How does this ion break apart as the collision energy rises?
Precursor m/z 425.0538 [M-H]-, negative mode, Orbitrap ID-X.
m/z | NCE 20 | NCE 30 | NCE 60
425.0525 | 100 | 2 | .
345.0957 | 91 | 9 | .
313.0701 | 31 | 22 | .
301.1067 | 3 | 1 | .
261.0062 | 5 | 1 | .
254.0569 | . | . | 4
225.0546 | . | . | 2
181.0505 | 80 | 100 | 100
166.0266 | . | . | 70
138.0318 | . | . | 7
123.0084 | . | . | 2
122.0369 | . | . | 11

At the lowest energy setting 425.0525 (C18H17O10S-) is the base peak; at the highest, 181.0505 (C9H9O4-) is.
Question: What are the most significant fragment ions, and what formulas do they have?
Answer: 345.0957 C18H17O7-, 313.0701 C17H13O6-, 181.0505 C9H9O4-, 122.0369 C7H6O2-
Question: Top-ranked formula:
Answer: C18H18O10S
Question: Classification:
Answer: Benzophenones
Question: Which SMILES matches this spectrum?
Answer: COC(=O)c1cc(OS(=O)(=O)O)cc(OC)c1C(=O)c1c(O)cc(C)cc1OC
